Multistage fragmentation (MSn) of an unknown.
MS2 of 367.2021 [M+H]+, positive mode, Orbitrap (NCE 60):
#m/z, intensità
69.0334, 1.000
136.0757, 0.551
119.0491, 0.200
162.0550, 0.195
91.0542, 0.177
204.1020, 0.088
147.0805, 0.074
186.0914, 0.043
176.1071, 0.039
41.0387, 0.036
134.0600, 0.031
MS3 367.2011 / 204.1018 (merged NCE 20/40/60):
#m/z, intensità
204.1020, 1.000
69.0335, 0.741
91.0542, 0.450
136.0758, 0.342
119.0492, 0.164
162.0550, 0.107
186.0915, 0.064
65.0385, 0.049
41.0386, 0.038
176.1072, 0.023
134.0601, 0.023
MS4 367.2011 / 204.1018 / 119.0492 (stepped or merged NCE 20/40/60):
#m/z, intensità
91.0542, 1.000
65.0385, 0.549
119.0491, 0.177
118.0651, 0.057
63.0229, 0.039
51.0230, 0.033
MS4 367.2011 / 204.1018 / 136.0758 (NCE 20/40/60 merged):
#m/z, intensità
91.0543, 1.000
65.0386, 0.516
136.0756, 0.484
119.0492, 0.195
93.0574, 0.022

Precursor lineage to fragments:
C22H27N2O3+, minus C10H13NO gives C12H14NO2+, minus C4H7NO gives C8H7O+
C22H27N2O3+, minus C10H13NO gives C12H14NO2+, minus C4H4O gives C8H10NO+
1. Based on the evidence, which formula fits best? C22H26N2O3
2. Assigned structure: CCC1Oc2cc(C(C)NCCc3ccc4c(c3)CCO4)ccc2NC1=O
